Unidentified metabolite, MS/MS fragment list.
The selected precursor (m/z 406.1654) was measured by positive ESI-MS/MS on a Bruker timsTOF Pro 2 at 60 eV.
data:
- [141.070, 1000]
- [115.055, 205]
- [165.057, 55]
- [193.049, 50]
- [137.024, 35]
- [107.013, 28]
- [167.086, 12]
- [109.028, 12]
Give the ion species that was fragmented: [M+H]+. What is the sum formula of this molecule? C24H23NO5. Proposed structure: COc1cc(C(=O)N2CC(OCc3cccc4ccccc34)C2)cc2c1OCCO2.
